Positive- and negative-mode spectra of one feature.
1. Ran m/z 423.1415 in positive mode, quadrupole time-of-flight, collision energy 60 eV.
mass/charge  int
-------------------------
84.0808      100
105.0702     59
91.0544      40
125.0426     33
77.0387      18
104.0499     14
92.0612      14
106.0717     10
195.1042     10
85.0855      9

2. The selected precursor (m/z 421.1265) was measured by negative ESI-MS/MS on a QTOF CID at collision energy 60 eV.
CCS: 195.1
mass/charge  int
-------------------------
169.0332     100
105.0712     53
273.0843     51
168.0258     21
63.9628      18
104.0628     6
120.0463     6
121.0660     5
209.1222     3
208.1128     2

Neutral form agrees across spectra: 422.1342 from 423.1415 as [M+H]+; 422.1338 from 421.1265 as [M-H]-.
{"formula": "C20H26N2O4S2", "fragments": "from the [M-H]- precursor, 169.0332 C8H9O2S-, 168.0258 C8H8O2S-, 105.0712 C8H9-, 104.0628 C8H8-, 63.9628 O2S-", "smiles": "Cc1ccc(S(=O)(=O)Nc2cc(S(=O)(=O)N3CCCCC3)ccc2C)c(C)c1"}
